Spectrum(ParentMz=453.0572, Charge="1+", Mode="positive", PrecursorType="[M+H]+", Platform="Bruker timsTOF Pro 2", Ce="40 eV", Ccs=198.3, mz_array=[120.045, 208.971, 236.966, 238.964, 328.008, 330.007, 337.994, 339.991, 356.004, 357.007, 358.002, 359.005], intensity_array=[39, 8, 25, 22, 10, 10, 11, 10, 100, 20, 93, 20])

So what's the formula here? C21H17BrN4O3
Proposed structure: O=C(NCc1ccco1)c1ccccc1NCc1cc(=O)n2cc(Br)ccc2n1
Which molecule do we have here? 2-[({7-bromo-4-oxo-4H-pyrido[1,2-a]pyrimidin-2-yl}methyl)amino]-N-[(furan-2-yl)methyl]benzamide
